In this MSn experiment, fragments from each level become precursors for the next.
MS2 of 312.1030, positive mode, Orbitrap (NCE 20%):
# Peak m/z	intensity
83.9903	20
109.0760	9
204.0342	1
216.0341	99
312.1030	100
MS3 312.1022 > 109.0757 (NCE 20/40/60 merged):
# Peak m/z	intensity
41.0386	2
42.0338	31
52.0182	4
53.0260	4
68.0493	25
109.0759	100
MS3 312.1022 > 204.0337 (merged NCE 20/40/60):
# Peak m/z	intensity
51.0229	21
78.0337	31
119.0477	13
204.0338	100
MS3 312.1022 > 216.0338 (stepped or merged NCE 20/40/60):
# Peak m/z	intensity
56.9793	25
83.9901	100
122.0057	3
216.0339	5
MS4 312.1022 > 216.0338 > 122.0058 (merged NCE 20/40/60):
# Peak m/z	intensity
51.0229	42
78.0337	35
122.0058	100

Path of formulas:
C14H14N7S+ -(C8H5N5S)-> C6H9N2+
C14H14N7S+ -(C6H8N2)-> C8H6N5S+
C14H14N7S+ -(C5H8N2)-> C9H6N5S+
Question: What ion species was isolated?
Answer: [M+H]+
Question: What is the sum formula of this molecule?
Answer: C14H13N7S
Question: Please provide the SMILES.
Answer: Cc1cc(C)n(Cc2nnc3sc(-c4ccncc4)nn23)n1
